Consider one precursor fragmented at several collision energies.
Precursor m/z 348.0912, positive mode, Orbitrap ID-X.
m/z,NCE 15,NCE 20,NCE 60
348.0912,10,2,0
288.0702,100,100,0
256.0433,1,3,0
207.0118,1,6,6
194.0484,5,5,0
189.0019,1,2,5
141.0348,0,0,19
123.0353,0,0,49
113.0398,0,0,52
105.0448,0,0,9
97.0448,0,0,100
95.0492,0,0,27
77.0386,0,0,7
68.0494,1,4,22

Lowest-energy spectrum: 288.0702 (C12H15FNO4S+) on top. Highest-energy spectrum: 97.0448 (C6H6F+) on top.
Fragmented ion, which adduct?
[M+H]+
Can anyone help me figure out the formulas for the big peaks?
288.0702 C12H15FNO4S+; 123.0353 C3H9NO2S+; 113.0398 C6H6FO+; 97.0448 C6H6F+; 95.0492 C6H7O+; 68.0494 C4H6N+
Formula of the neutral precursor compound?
C14H18FNO6S
Structure, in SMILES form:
O(C)C(=O)C1CC(OC)CN1S(=O)(=O)c1cc(F)ccc1OC
